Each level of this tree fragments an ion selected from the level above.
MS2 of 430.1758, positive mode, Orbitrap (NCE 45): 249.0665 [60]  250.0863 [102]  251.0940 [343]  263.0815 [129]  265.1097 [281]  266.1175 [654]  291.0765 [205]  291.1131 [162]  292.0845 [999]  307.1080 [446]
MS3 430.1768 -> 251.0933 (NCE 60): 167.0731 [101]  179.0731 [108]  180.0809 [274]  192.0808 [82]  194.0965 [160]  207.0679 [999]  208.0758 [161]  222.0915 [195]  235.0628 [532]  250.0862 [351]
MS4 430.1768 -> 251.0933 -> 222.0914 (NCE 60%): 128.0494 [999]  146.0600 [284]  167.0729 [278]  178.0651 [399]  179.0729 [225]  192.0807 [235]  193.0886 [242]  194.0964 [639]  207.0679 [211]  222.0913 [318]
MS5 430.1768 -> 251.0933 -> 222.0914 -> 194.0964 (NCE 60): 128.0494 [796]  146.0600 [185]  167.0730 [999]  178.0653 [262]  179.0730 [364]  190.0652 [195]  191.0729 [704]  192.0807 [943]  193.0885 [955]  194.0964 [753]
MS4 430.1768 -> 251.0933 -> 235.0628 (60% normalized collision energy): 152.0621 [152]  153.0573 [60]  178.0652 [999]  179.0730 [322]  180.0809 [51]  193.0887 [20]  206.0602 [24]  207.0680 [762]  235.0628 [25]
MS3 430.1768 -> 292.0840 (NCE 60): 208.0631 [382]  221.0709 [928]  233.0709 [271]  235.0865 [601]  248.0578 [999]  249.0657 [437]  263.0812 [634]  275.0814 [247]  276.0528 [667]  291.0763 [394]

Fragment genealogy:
C25H24N3O4+ -(C9H11N2O2)-> C16H13NO2+ -(CHO)-> C15H12NO+ -(CO)-> C14H12N+
C25H24N3O4+ -(C9H11N2O2)-> C16H13NO2+ -(CH4)-> C15H9NO2+
C25H24N3O4+ -(C8H12NO)-> C17H12N2O3+
Give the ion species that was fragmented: [M+H]+. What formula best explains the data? C25H23N3O4. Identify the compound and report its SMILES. O(C)c1ccc(-c2cc(C(=O)NN=C(C)c3ccc(C)o3)c3ccccc3n2)c(OC)c1.
